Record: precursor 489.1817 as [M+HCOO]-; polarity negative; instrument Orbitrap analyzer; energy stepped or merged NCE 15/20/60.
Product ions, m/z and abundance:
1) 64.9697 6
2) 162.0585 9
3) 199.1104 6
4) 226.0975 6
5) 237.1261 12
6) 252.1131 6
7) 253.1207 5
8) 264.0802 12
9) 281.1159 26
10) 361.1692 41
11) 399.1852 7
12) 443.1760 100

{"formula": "C22H28N4O4S", "smiles": "CCc1nn2c(c1-c1ccc(C)c(S(=O)(=O)N3CCCCCC3)c1)NC(=O)CCC2=O", "name": "3-[3-(AZEPANE-1-SULFONYL)-4-METHYLPHENYL]-2-ETHYL-4H,5H,6H,7H,8H-PYRAZOLO[1,5-A][1,3]DIAZEPINE-5,8-DIONE"}
